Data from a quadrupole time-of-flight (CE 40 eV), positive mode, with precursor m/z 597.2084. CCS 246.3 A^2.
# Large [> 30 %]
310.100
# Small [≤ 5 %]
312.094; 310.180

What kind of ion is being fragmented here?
[2M+Na]+
Predicted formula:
C15H17N3OS
Peak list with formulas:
310.100 C15H17N3NaOS+
